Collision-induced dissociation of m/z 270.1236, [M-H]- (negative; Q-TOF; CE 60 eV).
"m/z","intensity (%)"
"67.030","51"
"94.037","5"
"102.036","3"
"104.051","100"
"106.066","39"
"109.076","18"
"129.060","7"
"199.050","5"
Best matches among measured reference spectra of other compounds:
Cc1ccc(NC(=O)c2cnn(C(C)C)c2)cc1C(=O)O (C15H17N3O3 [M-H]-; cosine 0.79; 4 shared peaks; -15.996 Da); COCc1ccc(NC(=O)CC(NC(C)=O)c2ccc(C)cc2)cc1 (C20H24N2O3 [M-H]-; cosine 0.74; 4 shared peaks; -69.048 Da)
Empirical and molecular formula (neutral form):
C15H17N3O2
Major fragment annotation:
199.050 C11H7N2O2-; 129.060 C9H7N-; 109.076 C6H9N2-; 106.066 C7H8N-; 104.051 C7H6N-; 102.036 C7H4N-; 67.030 C3H3N2-
Structure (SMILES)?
CC(C)n1cc(C(=O)Nc2ccc3c(c2)COC3)cn1
